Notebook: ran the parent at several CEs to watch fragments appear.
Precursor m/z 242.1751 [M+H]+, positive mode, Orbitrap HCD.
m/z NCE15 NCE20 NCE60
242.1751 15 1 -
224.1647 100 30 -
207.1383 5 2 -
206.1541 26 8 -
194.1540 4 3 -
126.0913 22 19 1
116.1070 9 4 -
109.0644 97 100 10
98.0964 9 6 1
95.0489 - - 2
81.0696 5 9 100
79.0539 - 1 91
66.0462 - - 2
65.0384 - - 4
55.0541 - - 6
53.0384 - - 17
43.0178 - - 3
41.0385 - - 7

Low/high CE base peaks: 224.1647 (C13H22NO2+) / 81.0696 (C6H9+).
Fragment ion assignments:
224.1647 C13H22NO2+; 206.1541 C13H20NO+; 126.0913 C7H12NO+; 109.0644 C7H9O+; 81.0696 C6H9+; 79.0539 C6H7+; 53.0384 C4H5+
Write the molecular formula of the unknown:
C13H23NO3
Translate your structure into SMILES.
CC=CC=C(C)C(=O)NC(CO)C(C)(O)CC
